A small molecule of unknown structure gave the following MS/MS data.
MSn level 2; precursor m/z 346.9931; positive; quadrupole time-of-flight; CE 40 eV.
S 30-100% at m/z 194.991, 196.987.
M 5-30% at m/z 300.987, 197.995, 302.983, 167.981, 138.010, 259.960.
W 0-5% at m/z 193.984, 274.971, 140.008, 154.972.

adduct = [M+H]+
neutral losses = CH2O2 (formic acid (or H2O + CO)) to 300.987
formula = C12H11ClN2O4S2
groups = carboxylic acid; sulfonamide; benzene ring; thiazole; aryl chloride
smiles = CC(NS(=O)(=O)c1csc(-c2ccc(Cl)cc2)n1)C(=O)O
name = (2R)-2-[2-(4-chlorophenyl)-1,3-thiazole-4-sulfonamido]propanoic acid
